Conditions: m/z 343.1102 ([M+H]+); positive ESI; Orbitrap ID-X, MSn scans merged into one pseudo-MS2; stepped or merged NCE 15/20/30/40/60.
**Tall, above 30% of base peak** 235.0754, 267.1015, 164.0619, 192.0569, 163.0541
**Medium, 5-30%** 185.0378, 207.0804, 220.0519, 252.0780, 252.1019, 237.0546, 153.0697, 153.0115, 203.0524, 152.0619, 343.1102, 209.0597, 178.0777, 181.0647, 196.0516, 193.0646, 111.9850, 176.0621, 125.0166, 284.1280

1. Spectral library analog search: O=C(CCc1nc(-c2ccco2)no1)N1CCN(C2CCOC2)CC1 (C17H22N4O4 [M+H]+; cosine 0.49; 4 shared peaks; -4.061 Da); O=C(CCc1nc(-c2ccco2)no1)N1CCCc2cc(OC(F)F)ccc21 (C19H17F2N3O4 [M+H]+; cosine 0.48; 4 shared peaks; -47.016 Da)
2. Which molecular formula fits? C18H18N2O3S
3. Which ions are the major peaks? 267.1015 C17H15O3+, 252.1019 C16H14NO2+, 252.0780 C16H12O3+, 235.0754 C16H11O2+, 207.0804 C15H11O+, 185.0378 C7H9N2O2S+, 153.0697 C12H9+, 153.0115 C6H5N2OS+
4. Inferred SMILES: COC(=O)C1=C(C)NC(=S)NC1c1ccc(OC)c2ccccc12
